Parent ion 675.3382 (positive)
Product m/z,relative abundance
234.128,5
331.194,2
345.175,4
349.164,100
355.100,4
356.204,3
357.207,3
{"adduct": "[2M+Na]+", "neutral_mass": "326.1743", "formula": "C18H22N4O2", "fragments": "349.164 C18H22N4NaO2+", "instrument": "Bruker timsTOF Pro 2", "collision_energy": "40 eV", "ccs": "250.5"}
